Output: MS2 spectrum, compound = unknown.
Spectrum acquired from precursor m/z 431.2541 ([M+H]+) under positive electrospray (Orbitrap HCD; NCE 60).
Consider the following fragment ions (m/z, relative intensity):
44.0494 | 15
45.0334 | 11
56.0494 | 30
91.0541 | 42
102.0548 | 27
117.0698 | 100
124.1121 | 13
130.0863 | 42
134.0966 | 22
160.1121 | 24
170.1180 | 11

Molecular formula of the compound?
C24H34N2O5
Title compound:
trandolapril
Resolved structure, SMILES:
CCOC(=O)C(CCc1ccccc1)NC(C)C(=O)N1C(C(=O)O)CC2CCCCC21
